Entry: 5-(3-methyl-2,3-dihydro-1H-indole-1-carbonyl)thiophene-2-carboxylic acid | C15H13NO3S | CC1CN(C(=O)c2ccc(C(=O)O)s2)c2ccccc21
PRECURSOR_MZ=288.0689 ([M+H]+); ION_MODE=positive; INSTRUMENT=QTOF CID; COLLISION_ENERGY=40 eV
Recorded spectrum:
Ion at 82.995, int. 4 = C4H3S+
Ion at 110.990, int. 27 = C5H3OS+
Ion at 115.055, int. 2 = C9H7+
Ion at 118.065, int. 3 = C8H8N+
Ion at 132.081, int. 4 = C9H10N+
Ion at 134.097, int. 6 = C9H12N+
Ion at 142.066, int. 4 = C10H8N+
Ion at 154.980, int. 100 = C6H3O3S+
Ion at 156.976, int. 5
Collision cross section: 164.1
